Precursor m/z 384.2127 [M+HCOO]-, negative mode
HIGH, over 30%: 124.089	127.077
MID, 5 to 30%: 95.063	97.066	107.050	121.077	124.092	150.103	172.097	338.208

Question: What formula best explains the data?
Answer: C17H29N3O4
Question: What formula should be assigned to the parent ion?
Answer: C18H30N3O6-
Question: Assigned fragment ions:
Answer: 127.077 C7H11O2-; 124.089 C6H10N3-; 121.077 C7H9N2-
Question: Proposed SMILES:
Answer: COCCn1nc(C)c(CNC(=O)C(C)(O)C2CCOCC2)c1C
Question: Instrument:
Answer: Bruker timsTOF Pro 2
Question: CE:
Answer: 40 eV
Question: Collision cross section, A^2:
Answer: 191.4
